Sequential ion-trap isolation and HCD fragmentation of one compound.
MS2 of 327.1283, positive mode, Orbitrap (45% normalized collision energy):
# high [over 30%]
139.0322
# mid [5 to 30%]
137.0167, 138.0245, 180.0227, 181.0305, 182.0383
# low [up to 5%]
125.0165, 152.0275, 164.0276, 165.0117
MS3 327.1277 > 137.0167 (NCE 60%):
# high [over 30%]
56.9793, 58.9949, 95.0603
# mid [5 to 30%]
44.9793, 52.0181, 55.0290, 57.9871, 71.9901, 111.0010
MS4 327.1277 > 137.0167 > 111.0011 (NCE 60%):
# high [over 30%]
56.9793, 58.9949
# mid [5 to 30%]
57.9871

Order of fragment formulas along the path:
C17H19N4OS+ -(C11H14N2O)-> C6H5N2S+ -(C2H2)-> C4H3N2S+
Ionized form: [M+H]+. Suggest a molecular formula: C17H18N4OS. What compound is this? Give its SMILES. Cc1nc2sccn2c1C(=O)NN=Cc1ccc(C(C)C)cc1. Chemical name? N'-(4-isopropylbenzylidene)-6-methylimidazo[2,1-b][1,3]thiazole-5-carbohydrazide.
